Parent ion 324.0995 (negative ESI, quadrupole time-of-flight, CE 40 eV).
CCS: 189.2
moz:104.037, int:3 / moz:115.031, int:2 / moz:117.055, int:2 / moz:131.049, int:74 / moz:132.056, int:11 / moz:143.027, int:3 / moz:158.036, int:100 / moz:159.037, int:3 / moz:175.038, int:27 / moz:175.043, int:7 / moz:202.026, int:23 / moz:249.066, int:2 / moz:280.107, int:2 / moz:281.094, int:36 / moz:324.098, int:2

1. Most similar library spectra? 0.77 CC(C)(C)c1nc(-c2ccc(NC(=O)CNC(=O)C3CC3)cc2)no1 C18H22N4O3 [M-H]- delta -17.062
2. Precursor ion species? [M-H]-
3. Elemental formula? C17H15N3O4
4. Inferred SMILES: COC(C(=O)Nc1cccc(-c2noc(=O)[nH]2)c1)c1ccccc1
